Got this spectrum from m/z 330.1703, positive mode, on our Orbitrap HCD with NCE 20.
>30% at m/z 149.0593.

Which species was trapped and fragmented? [M+H]+
Neutral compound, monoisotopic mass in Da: 329.1627
Formulas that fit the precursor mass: C19H23NO4 (+1.0 ppm), C14H26F3NO2S (-1.9 ppm), C13H29Cl2N3O2 (-2.0 ppm); 17 CHNOPSFCl formulas within 5 ppm
What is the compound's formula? C19H23NO4
Which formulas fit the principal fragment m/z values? 149.0593 C9H9O2+
What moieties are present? methoxy; secondary amine; benzene ring
Canonical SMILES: COc1ccc(CCNCc2ccc3c(c2)OCCO3)cc1OC
